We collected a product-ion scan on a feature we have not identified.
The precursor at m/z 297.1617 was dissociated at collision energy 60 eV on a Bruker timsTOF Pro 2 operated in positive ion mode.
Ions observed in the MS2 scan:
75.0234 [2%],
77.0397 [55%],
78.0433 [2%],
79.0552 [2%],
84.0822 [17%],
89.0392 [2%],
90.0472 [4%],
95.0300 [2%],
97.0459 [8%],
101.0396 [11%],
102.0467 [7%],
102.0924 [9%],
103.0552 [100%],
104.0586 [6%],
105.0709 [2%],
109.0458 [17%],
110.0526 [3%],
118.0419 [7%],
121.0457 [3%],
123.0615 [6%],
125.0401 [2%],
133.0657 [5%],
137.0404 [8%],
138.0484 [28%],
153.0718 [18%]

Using [M+H]+, the arithmetic 297.1617 - 1.0073 gives 296.1544 Da for M.
How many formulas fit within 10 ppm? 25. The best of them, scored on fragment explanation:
C15H21FN2O3 +2.7 ppm, 81%
C13H18F2N6 -5.7 ppm, 66%
C18H20N2O2 +6.6 ppm, 70%
C18H20N2O2 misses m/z 109.0458; C15H21FN2O3 gets it as C7H6F+.
Scoring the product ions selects C15H21FN2O3 (mass error +2.7 ppm, RDBE 6).
Major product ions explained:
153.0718 C9H10FO+, loss of C6H12N2O2
138.0484 C8H7FO+, loss of C7H15N2O2
137.0404 C8H6FO+, loss of C7H16N2O2
123.0615 C8H8F+, loss of C7H14N2O3
109.0458 C7H6F+, loss of C8H16N2O3; fluorobenzyl
102.0924 C5H12NO+, loss of C10H10FNO2
102.0467 C8H6+, loss of C7H16FN2O3
97.0459 C6H6F+, loss of C9H16N2O3
84.0822 C5H10N+, loss of C10H12FNO3
Matched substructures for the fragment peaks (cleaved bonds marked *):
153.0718 *C(C)c1c(F)cccc1OC
123.0615 *c1cccc(F)c1C(*)C
102.0924 *N1CCCC1CO
97.0459 *c1cccc(F)c1*
Identified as (2R)-N-[1-(2-fluoro-6-methoxyphenyl)ethyl]-2-(hydroxymethyl)pyrrolidine-1-carboxamide (C15H21FN2O3); SMILES: COc1cccc(F)c1C(C)NC(=O)N1CCCC1CO
